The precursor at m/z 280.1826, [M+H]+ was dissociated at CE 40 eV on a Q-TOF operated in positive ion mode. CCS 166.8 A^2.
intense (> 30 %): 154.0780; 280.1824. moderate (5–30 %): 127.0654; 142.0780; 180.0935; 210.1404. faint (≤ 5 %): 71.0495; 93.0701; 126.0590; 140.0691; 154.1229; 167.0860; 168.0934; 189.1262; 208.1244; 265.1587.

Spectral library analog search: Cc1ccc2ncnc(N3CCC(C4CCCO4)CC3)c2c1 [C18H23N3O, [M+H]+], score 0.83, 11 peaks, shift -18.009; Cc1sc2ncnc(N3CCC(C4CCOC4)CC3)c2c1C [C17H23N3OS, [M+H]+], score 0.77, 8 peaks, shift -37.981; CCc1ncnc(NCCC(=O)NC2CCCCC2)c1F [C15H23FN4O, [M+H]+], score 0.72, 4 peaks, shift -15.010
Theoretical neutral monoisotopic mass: 279.1747
What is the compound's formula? C15H22FN3O
Give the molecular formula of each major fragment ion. 210.1404 C11H17FN3+; 180.0935 C9H11FN3+; 168.0934 C8H11FN3+; 154.0780 C7H9FN3+; 142.0780 C6H9FN3+; 127.0654 C6H8FN2+; 93.0701 C7H9+
Structure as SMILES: CCc1ncnc(N2CCC(C3CCCO3)CC2)c1F
Putative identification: 4-ethyl-5-fluoro-6-[4-(oxolan-2-yl)piperidin-1-yl]pyrimidine
